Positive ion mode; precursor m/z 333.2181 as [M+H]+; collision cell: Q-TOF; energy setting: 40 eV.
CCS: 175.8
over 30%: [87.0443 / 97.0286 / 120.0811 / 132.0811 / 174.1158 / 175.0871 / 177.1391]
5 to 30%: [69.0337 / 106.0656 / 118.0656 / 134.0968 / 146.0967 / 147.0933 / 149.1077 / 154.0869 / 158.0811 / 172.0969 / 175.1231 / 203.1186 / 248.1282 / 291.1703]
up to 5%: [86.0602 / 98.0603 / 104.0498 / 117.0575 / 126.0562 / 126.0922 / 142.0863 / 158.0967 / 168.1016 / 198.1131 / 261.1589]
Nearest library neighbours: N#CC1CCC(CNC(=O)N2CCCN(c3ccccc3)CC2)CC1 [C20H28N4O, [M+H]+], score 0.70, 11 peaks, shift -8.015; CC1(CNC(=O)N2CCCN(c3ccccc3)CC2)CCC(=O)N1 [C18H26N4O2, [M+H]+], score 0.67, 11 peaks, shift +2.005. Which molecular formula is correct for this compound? C19H28N2O3. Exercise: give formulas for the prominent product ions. 177.1391 C11H17N2+; 175.0871 C10H11N2O+; 87.0443 C4H7O2+. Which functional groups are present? amide; aniline nitrogen; benzene ring. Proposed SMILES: CC(C)OC1(C(=O)N2CCCN(c3ccccc3)CC2)CCOC1.
